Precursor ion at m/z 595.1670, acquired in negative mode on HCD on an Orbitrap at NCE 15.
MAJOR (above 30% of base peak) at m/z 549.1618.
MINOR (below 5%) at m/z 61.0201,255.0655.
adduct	[M+HCOO]-
formula	C26H30O13
fragments	549.1618 C26H29O13-, 255.0655 C15H11O4-
neutral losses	CH2O2 (formic acid from the adduct) to 549.1618
rdbe	12
class	Flavonoids
np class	Shikimates and Phenylpropanoids / Flavonoids
groups	ketone, phenol, alcohol, glycoside, benzene ring
name	Isoliquiritin apioside
smiles	O=C(C=Cc1ccc(OC2OC(CO)C(O)C(O)C2OC2OCC(O)(CO)C2O)cc1)c1ccc(O)cc1O
